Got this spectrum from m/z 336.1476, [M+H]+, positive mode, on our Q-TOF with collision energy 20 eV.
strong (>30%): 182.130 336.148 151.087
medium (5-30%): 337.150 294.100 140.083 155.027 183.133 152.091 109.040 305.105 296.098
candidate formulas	C17H22ClN3O2 (+0.8 ppm), C15H27ClNO3P (-4.1 ppm), C20H18FN3O (-9.2 ppm); 47 CHNOPSFCl formulas within 10 ppm
formula	C17H22ClN3O2
smiles	c1cc(Cl)ccc1C(CO)N(C)C(=O)c1cn(C(C)C)nc1C
